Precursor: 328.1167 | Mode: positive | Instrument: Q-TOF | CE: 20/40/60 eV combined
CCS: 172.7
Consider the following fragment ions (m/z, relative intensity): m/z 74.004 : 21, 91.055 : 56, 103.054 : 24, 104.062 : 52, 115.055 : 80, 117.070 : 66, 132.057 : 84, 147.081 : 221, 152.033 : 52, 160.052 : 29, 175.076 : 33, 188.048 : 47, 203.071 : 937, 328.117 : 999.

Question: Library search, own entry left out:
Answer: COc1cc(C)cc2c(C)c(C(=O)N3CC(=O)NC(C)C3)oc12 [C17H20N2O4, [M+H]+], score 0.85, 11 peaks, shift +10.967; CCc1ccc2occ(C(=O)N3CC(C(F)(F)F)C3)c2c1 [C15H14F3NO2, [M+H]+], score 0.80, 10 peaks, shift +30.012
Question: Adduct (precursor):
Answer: [M+H]+
Question: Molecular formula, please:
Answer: C16H16F3NO3
Question: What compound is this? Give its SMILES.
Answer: COc1cc(C)cc2c(C)c(C(=O)N3CC(C(F)(F)F)C3)oc12
